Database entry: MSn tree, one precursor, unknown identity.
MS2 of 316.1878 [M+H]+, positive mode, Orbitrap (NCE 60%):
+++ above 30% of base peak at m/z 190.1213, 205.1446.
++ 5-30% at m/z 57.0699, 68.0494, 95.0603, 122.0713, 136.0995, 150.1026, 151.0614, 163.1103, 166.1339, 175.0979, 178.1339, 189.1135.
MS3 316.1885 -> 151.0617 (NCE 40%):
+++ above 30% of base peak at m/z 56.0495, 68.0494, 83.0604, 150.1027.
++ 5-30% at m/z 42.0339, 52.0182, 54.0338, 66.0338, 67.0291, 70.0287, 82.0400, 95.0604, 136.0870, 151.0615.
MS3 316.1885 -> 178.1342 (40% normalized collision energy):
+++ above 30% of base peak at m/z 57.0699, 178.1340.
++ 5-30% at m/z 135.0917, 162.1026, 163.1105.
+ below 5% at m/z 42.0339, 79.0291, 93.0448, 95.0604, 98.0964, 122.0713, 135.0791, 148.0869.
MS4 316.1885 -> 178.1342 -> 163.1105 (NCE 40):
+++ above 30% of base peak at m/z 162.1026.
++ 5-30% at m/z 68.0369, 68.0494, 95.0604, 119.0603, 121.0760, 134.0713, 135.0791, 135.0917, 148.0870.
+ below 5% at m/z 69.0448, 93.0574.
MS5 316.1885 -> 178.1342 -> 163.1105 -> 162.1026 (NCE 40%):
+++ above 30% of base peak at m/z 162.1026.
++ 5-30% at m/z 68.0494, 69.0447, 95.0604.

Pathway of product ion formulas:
C15H22N7O+ -(C9H15N3)-> C6H7N4O+
C15H22N7O+ -(C5H6N4O)-> C10H16N3+ -(CH3)-> C9H13N3+ -(H)-> C9H12N3+
FORMULA: C15H21N7O
SMILES: n1nc2n(c1CN(C)c1ccnc(C(C)(C)C)n1)CCNC2=O
